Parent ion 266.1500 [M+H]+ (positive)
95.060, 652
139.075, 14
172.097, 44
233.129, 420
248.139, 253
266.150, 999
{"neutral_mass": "265.1426", "candidate_formulas": "C13H19N3O3 (+0.3 ppm), C8H20ClN7O (+3.5 ppm), C7H20N7O2P (+4.2 ppm); 5 CHNOPSFCl formulas within 5 ppm", "formula": "C13H19N3O3", "fragments": "248.139 C13H18N3O2+, 233.129 C13H17N2O2+, 95.060 C5H7N2+", "neutral_losses": "H2O (water) to 248.139", "groups": "amide; pyridine", "smiles": "O=C(CCCCCCC(=O)Nc1cccnc1)NO", "name": "pyroxamide", "instrument": "Orbitrap ID-X", "collision_energy": "15% (normalized)"}
